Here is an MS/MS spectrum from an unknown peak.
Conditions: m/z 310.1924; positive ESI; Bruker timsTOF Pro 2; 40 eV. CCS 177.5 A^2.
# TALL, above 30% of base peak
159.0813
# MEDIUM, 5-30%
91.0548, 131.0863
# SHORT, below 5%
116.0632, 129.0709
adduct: [M+H]+
neutral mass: 309.1841
precursor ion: C19H24N3O+
diagnostic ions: 91.0548 = benzyl/tropylium
formula: C19H23N3O
groups: amide; benzene ring; piperidine; pyrazole
smiles: O=C(c1ccc2c(c1)CCCC2)N1CCCC(c2ccn[nH]2)C1
